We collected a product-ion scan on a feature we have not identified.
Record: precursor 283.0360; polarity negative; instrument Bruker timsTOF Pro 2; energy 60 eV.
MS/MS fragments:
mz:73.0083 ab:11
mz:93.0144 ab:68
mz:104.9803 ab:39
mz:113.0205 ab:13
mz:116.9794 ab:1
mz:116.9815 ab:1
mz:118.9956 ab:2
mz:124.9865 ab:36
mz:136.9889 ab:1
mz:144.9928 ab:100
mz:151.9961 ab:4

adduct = [M-H]-
neutral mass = 284.0431
precursor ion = C12H9F2N2O2S-
fragments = 144.9928 C6H3F2S-, 104.9803 C6HS-, 93.0144 C6H2F-
formula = C12H10F2N2O2S
rdbe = 8
groups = amide, thioether, benzene ring, aryl fluoride
smiles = c1c(C)noc1NC(=O)CSc1ccc(F)cc1F
name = 2-[(2,4-difluorophenyl)sulfanyl]-N-(3-methyl-1,2-oxazol-5-yl)acetamide
